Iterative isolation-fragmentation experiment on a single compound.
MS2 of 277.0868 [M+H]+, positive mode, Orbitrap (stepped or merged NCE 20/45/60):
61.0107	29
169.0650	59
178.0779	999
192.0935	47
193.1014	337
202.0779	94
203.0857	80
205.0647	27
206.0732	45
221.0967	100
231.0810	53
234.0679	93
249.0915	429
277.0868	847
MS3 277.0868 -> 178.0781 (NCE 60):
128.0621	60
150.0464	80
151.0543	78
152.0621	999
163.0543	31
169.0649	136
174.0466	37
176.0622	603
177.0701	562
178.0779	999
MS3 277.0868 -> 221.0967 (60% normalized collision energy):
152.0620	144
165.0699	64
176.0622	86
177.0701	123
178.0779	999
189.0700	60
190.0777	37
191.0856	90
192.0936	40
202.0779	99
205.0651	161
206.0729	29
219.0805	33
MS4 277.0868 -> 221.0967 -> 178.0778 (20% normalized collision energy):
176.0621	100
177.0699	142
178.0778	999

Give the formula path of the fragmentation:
C18H13O3+ -(C4H3O3)-> C14H10+
C18H13O3+ -(C2O2)-> C16H13O+ -(C2H3O)-> C14H10+
- Which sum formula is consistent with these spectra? C18H12O3
- What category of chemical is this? Prenol lipids / Diterpenoids
- Give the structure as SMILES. Cc1coc2c1C(=O)C(=O)c1c-2ccc2c(C)cccc12
- Compound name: Tanshinone I
- From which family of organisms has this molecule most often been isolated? Lamiaceae
